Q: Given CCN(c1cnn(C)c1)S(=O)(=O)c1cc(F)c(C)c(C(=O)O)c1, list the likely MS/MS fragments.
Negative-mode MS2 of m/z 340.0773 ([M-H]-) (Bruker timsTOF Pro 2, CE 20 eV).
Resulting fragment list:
173.0077: 100
188.0501: 73
296.0882: 49
172.0003: 40
340.0783: 24
64.9710: 7
232.1258: 5
124.0886: 3
